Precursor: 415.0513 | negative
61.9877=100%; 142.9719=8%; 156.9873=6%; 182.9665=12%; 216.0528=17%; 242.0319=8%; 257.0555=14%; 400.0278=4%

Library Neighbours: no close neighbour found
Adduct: [M-H]-
Formula: C20H17ClN2O4S
Fragments: 400.0278 C19H13ClN2O4S-, 257.0555 C13H9N2O4-, 242.0319 C12H6N2O4-, 216.0528 C11H8N2O3-, 182.9665 C8H4ClOS-, 142.9719 C6H4ClS-
Instrument: Orbitrap ID-X
Collision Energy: 30% (normalized)
